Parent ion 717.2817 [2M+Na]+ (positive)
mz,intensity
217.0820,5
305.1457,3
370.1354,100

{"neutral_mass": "347.1457", "formula": "C15H20F3N3O3", "rdbe": "6", "instrument": "Bruker timsTOF Pro 2", "collision_energy": "40 eV", "ccs": "258.0"}
